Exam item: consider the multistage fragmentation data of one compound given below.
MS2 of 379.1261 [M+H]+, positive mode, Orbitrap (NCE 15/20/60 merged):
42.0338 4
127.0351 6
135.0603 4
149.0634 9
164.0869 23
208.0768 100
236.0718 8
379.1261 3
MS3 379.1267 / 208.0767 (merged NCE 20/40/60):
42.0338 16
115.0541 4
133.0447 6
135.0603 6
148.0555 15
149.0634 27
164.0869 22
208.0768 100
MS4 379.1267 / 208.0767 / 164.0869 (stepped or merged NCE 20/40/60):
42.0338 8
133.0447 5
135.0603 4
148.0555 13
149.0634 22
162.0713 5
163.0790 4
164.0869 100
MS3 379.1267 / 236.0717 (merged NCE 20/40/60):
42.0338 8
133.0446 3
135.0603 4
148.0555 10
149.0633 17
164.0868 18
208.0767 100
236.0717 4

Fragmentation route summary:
C19H18F3N2O3+, minus C8H7F2NO gives C11H11FNO2+, minus CO2 gives C10H11FN+
C19H18F3N2O3+, minus C7H7F2N gives C12H11FNO3+
Formula: C19H17F3N2O3
Smiles: COC(=O)N1CCc2ccc(F)cc2C1C(=O)NCc1c(F)cccc1F
